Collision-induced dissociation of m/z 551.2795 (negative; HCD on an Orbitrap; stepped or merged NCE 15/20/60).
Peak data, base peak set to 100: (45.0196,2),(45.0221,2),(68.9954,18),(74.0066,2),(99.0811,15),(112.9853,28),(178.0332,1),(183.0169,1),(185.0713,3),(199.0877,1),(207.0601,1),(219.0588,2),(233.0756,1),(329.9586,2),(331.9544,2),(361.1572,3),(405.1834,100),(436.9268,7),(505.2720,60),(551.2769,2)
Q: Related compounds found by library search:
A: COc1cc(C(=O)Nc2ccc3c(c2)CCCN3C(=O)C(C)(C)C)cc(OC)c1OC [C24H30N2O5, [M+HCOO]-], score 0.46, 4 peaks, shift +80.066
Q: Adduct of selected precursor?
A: [M+HCOO]-
Q: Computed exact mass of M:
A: 506.2814
Q: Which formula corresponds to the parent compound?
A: C27H42N2O5S
Q: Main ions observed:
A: 505.2720 C27H41N2O5S-
Q: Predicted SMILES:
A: CC(=Cc1csc(C)n1)C1CC2OC2(C)CCCC(C)C(O)C(C)C(=O)C(C)(C)C(O)CC(=O)N1
Q: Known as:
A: Ixabepilone
